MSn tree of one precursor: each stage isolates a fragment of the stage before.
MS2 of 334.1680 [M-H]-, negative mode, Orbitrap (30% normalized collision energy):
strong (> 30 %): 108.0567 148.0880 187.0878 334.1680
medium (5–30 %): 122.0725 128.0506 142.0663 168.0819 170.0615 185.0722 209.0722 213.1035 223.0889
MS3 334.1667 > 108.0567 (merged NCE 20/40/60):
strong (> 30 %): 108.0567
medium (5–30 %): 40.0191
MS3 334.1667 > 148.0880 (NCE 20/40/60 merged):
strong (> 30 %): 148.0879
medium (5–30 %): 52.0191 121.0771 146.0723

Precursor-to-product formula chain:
C19H20N5O- -(C14H14N2O)-> C5H6N3-
C19H20N5O- -(C11H10N2O)-> C8H10N3-
formula	C19H21N5O
name	2-(1H-indol-3-yl)-N-methyl-N-[1-(6-methylpyridazin-3-yl)azetidin-3-yl]acetamide
smiles	Cc1ccc(N2CC(N(C)C(=O)Cc3c[nH]c4ccccc34)C2)nn1
